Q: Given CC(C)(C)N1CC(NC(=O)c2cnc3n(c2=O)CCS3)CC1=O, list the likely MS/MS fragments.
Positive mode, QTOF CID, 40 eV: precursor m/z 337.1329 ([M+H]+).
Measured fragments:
84.0445 [23]
113.0172 [2]
181.0071 [100]
183.0036 [5]
198.0333 [6]
